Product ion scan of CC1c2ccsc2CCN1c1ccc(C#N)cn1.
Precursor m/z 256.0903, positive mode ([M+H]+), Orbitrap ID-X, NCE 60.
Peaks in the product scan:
#peak_mz	Relative intensity	ion
67.054	7
97.010	20	C5H5S+
103.054	7
105.044	21	C6H5N2+
111.026	20	C6H7S+
132.055	100	C7H6N3+
137.042	10	C8H9S+
